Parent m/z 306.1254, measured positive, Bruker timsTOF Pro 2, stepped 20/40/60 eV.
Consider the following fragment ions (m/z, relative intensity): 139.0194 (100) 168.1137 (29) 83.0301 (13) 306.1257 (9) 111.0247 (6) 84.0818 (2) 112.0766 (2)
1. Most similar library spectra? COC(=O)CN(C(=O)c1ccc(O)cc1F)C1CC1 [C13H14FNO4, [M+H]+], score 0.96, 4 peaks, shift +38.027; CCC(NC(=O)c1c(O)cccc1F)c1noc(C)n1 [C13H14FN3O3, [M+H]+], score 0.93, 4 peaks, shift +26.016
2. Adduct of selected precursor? [M+H]+
3. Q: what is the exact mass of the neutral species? 305.1176
4. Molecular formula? C15H16FN3O3
5. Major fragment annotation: 139.0194 C7H4FO2+; 111.0247 C6H4FO+; 83.0301 C5H4F+
6. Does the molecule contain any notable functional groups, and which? amide, phenol, benzene ring, piperidine, aryl fluoride
7. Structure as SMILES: Cc1noc(C2CCN(C(=O)c3ccc(O)cc3F)CC2)n1
